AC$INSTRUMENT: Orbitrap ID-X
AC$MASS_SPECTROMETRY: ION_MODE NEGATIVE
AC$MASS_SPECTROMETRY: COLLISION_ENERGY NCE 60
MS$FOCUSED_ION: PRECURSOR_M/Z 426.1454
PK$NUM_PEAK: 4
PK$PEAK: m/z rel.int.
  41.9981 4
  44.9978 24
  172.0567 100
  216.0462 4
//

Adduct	[M+HCOO]-
Neutral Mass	381.1464
Precursor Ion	C20H20F4N3O3-
Fragments	172.0567 C11H7FN-; 41.9981 CNO-
Diagnostic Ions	41.9981 = cyanate
Formula	C19H19F4N3O
Rdbe	10
Class	Phenylpyridines
Groups	amide, tertiary amine, benzene ring, pyridine, piperidine, trifluoromethyl, aryl fluoride
Smiles	O=C(NC1CCN(CC(F)(F)F)CC1)c1ccc(-c2cccc(F)c2)nc1
